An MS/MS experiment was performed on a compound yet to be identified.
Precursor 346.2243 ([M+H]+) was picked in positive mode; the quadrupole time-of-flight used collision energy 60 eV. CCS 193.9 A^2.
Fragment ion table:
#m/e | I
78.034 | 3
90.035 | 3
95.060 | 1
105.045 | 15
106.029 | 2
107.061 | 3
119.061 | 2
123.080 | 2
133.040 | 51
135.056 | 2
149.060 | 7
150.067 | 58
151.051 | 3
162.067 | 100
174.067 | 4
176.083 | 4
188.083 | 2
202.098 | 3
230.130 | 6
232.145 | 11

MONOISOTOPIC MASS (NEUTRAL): 345.2165. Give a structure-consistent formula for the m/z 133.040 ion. C7H5N2O+. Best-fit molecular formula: C18H27N5O2. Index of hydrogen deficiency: 8. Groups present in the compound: amide; aniline nitrogen; urea; pyridine; piperidine. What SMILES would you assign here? CC(=O)NC1CN(C(=O)Nc2cnc(N3CCCCC3C)c(C)c2)C1. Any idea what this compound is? 3-acetamido-N-[5-methyl-6-(2-methylpiperidin-1-yl)pyridin-3-yl]azetidine-1-carboxamide.
